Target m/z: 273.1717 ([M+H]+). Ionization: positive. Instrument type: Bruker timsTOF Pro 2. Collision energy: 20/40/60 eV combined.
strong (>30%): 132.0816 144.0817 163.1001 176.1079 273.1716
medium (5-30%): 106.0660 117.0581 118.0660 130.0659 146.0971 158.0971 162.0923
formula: C15H20N4O
smiles: CCc1nc(CN2CC(CO)Cc3ccccc32)n[nH]1
